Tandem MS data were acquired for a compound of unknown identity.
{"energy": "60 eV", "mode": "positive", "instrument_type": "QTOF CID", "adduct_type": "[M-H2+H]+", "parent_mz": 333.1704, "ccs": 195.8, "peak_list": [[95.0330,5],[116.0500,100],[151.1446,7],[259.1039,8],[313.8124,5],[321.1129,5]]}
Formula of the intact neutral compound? C20H22N4O
Best-matching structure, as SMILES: C(C(=O)N(CC)c1ccccc1)c1ccc(NCc2ncc[nH]2)cc1
